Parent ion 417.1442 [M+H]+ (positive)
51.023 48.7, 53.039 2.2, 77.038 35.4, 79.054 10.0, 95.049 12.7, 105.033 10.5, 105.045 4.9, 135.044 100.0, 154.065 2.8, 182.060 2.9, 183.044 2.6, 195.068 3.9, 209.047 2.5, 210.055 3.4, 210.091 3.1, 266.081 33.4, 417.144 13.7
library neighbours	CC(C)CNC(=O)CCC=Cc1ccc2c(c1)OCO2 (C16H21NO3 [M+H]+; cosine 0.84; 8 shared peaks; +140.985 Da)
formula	C24H20N2O5
fragments	266.081 C16H12NO3+; 135.044 C8H7O2+; 105.033 C7H5O+; 95.049 C6H7O+; 77.038 C6H5+
name	N-(1,3-BENZODIOXOL-5-YLMETHYL)-10-ETHYL-11-OXO-10,11-DIHYDRODIBENZO[B,F][1,4]OXAZEPINE-8-CARBOXAMIDE
smiles	c1cccc2c1Oc1ccc(C(=O)NCc3ccc4c(c3)OCO4)cc1N(CC)C2=O
instrument	Orbitrap ID-X, MSn scans merged into one pseudo-MS2
collision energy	merged NCE 20/30/40/60
